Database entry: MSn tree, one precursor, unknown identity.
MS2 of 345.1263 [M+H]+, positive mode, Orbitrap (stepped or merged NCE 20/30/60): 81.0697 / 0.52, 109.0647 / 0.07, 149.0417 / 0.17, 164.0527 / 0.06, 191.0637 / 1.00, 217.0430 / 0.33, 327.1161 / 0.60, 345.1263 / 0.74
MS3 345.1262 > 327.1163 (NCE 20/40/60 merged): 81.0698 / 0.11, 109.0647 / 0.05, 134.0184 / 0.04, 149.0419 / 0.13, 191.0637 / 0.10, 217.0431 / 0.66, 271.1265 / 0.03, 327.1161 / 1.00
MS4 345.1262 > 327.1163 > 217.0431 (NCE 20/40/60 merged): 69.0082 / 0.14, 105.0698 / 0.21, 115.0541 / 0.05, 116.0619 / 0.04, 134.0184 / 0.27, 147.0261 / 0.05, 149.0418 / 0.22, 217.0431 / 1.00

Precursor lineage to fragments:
C18H21N2O3S+ -(H2O)-> C18H19N2O2S+ -(C7H10O)-> C11H9N2OS+
So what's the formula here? C18H20N2O3S. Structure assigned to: 2-{[4-(4-methylphenyl)-1,3-thiazol-2-yl]carbamoyl}cyclohexanecarboxylic acid. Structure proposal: Cc1ccc(-c2csc(NC(=O)C3CCCCC3C(=O)O)n2)cc1.
